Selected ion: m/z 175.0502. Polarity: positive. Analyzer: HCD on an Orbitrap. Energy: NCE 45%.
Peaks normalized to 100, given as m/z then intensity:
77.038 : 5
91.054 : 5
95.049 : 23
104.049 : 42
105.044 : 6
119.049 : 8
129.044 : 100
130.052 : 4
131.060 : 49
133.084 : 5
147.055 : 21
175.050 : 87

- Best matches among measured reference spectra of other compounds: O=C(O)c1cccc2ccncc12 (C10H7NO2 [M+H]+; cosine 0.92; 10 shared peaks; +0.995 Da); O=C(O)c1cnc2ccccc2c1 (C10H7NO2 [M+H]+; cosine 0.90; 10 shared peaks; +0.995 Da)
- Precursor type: [M+H]+
- Which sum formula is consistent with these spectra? C9H6N2O2
- Looking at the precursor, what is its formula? C9H7N2O2+
- What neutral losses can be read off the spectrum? CO (carbon monoxide) to 147.055; CO2 (carbon dioxide) to 131.060; CH2O2 (formic acid (or H2O + CO)) to 129.044
- What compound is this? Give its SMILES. O=C(O)c1ccc2nccnc2c1
- Proposed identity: Quinoxaline-6-carboxylic acid
